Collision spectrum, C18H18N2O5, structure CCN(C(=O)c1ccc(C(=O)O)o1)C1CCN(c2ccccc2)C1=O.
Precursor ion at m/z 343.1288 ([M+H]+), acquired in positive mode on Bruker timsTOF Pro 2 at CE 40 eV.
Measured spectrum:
   Ion m/z     height        ion
    77.039       0.05      C6H5+
    79.055       0.03      C6H7+
    95.013       0.07    C5H3O2+
   104.050       0.03     C7H6N+
   106.066       1.00     C7H8N+
   132.045       0.04    C8H6NO+
   132.081       0.07    C9H10N+
   139.003       0.71    C6H3O4+
   158.061       0.03   C10H8NO+
   160.076       0.12  C10H10NO+
   203.119       0.04 C12H15N2O+
Ion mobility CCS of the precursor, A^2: 179.4
